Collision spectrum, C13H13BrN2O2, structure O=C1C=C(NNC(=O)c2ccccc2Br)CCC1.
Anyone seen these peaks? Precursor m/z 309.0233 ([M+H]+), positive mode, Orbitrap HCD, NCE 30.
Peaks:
peak_mz = np.array([68.0130,82.0651,110.0600,170.9554,182.9442,199.9707,309.0238])
rel = np.array([0.21,0.03,0.13,0.03,1.00,0.03,0.15])
annotation = ["C3H2NO+","C5H8N+","C6H8NO+","","C7H4BrO+","C7H7BrNO+","C13H14BrN2O2+"]
